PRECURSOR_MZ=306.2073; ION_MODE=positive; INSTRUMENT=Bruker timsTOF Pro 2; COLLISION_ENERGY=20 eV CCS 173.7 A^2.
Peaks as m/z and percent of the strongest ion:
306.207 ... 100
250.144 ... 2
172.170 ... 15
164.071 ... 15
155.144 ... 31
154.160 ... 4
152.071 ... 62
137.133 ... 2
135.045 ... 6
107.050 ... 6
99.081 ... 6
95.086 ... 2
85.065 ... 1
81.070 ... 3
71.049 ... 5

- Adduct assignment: [M+H]+
- Neutral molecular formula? C18H27NO3
- Report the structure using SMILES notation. CC(C)(C)C1OCCCC1CNC(=O)Cc1ccccc1O
